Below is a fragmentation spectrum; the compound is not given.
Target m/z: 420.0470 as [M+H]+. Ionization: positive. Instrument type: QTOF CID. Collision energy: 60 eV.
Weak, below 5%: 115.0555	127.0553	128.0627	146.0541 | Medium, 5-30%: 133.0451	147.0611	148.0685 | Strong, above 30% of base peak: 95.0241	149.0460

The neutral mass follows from [M+H]+ as 420.0470 - 1.0073 = 419.0397 Da.
Allowing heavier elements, C17H15BrFN5O2 fits at +1.0 ppm (RDBE 12).
Explaining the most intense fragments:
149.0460 C6H5N4O+, loss of C11H11BrFNO
148.0685 C10H9F+, loss of C7H7BrN5O2
147.0611 C10H8F+, loss of C7H8BrN5O2
133.0451 C9H6F+, loss of C8H10BrN5O2
These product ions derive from O=C(Cn1ncn2nccc2c1=O)N1CCCC1c1ccc(Br)c(F)c1, molecular formula C17H15BrFN5O2.
